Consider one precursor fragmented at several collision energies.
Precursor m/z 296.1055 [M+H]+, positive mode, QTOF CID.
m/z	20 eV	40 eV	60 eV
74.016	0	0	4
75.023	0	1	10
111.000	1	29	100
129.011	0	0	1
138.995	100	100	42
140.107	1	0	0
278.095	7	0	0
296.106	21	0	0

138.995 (C7H4ClO+) dominates at low energy and 111.000 (C6H4Cl+) at high energy.
Determine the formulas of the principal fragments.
138.995 C7H4ClO+; 111.000 C6H4Cl+
What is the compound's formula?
C15H18ClNO3
Which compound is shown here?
3-[1-(4-chlorobenzoyl)piperidin-3-yl]propanoic acid
Resolved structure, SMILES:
O=C(c1ccc(Cl)cc1)N1CCCC(CCC(=O)O)C1
